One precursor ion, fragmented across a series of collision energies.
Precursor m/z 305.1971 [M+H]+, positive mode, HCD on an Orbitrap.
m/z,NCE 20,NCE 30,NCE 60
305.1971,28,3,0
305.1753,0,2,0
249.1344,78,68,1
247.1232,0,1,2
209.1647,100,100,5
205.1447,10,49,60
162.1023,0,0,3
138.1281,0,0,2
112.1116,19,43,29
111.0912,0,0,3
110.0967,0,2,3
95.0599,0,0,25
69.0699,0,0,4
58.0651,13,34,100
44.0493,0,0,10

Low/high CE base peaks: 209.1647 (C12H21N2O+) / 58.0651 (C3H8N+).
Formula: C16H24N4O2. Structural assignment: CN1CC(CN2CCCC(COc3ncccn3)C2)CC1=O.
